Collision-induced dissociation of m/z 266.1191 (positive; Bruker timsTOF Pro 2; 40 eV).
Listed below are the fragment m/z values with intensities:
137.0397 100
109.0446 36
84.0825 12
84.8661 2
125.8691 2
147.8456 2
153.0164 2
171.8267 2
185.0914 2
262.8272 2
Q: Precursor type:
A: [M+H]+
Q: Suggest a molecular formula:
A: C14H16FNO3
Q: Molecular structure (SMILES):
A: c1(F)cc(C(=O)NC2(C(=O)O)CCCC2)ccc1C
